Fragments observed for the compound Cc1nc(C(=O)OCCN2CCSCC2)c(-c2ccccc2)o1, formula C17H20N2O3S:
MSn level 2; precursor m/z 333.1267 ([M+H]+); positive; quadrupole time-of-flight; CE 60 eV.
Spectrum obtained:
high [>30%]: 74.0060 [C2H4NS+] 102.0374 [C4H8NS+] 130.0686 [C6H12NS+]
mid [5-30%]: 87.0259 [C4H7S+] 103.0546 104.0332 105.0339
low [<5%]: 76.0018
